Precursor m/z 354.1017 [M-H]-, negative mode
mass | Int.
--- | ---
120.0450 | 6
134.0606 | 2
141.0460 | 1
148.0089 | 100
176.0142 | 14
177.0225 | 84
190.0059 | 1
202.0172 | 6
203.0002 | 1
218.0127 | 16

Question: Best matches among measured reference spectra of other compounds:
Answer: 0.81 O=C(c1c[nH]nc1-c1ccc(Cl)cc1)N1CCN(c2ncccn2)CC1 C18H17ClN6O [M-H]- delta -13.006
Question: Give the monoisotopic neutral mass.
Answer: 355.1088
Question: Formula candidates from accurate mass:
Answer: C11H20Cl2FN7O (-0.2 ppm), C19H18ClN3O2 (+0.6 ppm), C13H23Cl2F4NO (-0.9 ppm), C11H16F3N5O5 (-3.9 ppm); 85 CHNOPSFCl formulas within 10 ppm
Question: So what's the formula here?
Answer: C19H18ClN3O2
Question: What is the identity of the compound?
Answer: 3-(4-chlorophenyl)-N-[1-(3-methoxyphenyl)ethyl]-1H-pyrazole-4-carboxamide
Question: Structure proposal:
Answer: COc1cccc(C(C)NC(=O)c2c[nH]nc2-c2ccc(Cl)cc2)c1
Question: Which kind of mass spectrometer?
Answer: Bruker timsTOF Pro 2
Question: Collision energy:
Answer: 60 eV
Question: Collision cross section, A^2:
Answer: 188.0
